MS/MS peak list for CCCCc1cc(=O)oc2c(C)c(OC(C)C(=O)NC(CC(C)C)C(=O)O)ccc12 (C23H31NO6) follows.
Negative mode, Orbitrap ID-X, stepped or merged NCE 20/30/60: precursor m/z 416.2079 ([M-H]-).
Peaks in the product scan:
231.1014	1000
188.0463	126
160.0516	56
416.2077	33
189.0541	30
